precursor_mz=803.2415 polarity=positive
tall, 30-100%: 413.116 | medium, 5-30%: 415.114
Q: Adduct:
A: [2M+Na]+
Q: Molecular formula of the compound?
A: C19H20ClFN4O2
Q: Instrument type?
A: Bruker timsTOF Pro 2
Q: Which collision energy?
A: 40 eV
Q: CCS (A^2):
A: 263.2
